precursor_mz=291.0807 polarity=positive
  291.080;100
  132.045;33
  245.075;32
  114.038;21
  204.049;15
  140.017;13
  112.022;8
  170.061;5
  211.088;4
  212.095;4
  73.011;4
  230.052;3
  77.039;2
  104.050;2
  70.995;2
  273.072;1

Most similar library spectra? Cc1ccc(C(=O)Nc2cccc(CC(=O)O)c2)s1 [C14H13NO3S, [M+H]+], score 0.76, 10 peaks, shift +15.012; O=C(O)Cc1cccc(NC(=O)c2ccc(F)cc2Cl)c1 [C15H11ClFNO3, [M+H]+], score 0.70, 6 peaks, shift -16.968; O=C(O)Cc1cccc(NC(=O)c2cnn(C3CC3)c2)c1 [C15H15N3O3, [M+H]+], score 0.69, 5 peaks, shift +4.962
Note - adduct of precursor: [M+H]+
Chemical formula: C14H14N2O3S
Determine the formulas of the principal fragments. 245.075 C13H13N2OS+, 140.017 C6H6NOS+, 132.045 C8H6NO+, 114.038 C5H8NS+, 112.022 C5H6NS+
What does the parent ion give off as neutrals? CH2O2 (formic acid (or H2O + CO)) to 245.075
Is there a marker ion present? 77.039 = phenyl
Structure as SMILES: O=C(O)Cc1cccc(NC(=O)c2sc(C)nc2C)c1
Instrument: Bruker timsTOF Pro 2
Which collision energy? 20/40/60 eV combined
CCS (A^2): 160.2
